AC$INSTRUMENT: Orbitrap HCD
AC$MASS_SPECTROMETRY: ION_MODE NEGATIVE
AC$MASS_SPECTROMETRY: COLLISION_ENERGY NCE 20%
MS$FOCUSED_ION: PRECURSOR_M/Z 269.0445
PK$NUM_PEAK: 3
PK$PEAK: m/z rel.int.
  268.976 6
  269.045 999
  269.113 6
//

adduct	[M-H]-
candidate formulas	C9H11N4O4P (-0.1 ppm), C10H11ClN4O3 (-0.7 ppm), C7H11F5O5 (-3.3 ppm), C15H10O5 (-3.9 ppm); 19 CHNOPSFCl formulas within 5 ppm
formula	C15H10O5
